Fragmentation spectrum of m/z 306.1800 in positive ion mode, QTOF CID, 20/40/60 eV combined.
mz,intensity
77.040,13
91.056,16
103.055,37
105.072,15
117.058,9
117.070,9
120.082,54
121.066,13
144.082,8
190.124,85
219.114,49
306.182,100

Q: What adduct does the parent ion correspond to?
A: [M+H]+
Q: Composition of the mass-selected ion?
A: C16H24N3O3+
Q: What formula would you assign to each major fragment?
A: 219.114 C12H15N2O2+, 190.124 C12H16NO+, 120.082 C8H10N+, 103.055 C8H7+, 91.056 C7H7+
Q: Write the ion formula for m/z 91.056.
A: C7H7+
Q: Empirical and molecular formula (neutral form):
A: C16H23N3O3
Q: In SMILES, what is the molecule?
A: CC(=O)NCC(=O)NC(CN1CCOCC1)c1ccccc1
